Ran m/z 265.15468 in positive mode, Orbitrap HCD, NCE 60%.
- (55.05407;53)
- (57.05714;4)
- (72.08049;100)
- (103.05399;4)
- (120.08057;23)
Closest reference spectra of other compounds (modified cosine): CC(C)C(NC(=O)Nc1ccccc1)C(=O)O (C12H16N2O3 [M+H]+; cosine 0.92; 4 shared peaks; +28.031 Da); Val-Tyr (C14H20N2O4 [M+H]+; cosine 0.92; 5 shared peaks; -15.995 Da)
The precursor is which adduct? [M+H]+
Which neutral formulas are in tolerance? C14H20N2O3 (0.0 ppm), C7H20N8OS (-2.6 ppm), C8H21N6O2P (+3.9 ppm), C11H21FN2O4 (-4.3 ppm); 6 CHNOPSFCl formulas within 5 ppm
Which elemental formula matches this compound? C14H20N2O3
What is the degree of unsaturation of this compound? 6
What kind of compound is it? Organic acids and derivatives > Carboxylic acids and derivatives > Amino acids, peptides, and analogues
State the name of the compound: H-val-phe-oh
Translate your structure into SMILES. CC(C)C(N)C(=O)NC(Cc1ccccc1)C(=O)O
